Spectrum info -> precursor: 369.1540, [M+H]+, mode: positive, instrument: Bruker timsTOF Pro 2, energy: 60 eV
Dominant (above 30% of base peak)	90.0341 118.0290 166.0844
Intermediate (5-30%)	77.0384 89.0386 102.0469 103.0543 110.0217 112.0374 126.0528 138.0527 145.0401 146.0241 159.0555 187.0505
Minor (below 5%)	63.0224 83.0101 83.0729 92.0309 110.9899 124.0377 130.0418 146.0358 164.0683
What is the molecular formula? C17H19F3N4O2
Assigned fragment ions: 166.0844 C7H11F3N+; 118.0290 C7H4NO+; 90.0341 C6H4N+
What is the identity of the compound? 1-[4-(5-methyl-1,3,4-oxadiazol-2-yl)benzoyl]-4-(2,2,2-trifluoroethyl)-1,4-diazepane
Canonical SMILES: Cc1nnc(-c2ccc(C(=O)N3CCCN(CC(F)(F)F)CC3)cc2)o1
